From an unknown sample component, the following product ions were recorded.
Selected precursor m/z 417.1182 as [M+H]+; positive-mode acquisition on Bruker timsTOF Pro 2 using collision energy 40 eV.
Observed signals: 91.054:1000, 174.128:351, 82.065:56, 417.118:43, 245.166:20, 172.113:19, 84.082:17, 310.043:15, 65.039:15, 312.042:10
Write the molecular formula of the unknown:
C21H25BrN2O2
Best-matching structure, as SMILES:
O=C(CCOc1ccc(Br)cc1)NC1CCN(Cc2ccccc2)CC1
